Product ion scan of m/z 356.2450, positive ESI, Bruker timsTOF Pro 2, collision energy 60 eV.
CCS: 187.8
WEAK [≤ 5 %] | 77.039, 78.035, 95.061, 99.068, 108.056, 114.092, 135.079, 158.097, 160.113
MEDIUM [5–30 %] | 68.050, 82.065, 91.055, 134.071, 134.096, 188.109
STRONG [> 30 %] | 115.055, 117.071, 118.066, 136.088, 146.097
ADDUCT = [M+H]+
CANDIDATE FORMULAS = C20H29N5O (+1.4 ppm), C19H34ClN3O (-3.7 ppm), C15H29F4N5 (+5.1 ppm); 19 CHNOPSFCl formulas within 10 ppm
FORMULA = C20H29N5O
GROUPS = tertiary amine; benzene ring; morpholine
SMILES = C1(c2nnc(CN(C)CC3OCCN(C)C3c3ccccc3)n2C)CC1
